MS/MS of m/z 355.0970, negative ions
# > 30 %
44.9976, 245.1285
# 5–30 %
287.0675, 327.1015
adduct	[M+HCOO]-
candidate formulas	C8H17F3N2O7 (0.0 ppm), C14H18N2O4S (+0.2 ppm), C17H15ClN4 (+0.9 ppm); 27 CHNOPSFCl formulas within 5 ppm
formula	C14H18N2O4S
fragments	245.1285 C14H17N2O2-
groups	amide; lactam; sulfonamide; benzene ring
smiles	CC(C)CNC(=O)c1cccc(N2C(=O)CCS2(=O)=O)c1
instrument	Orbitrap ID-X
collision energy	NCE 15%
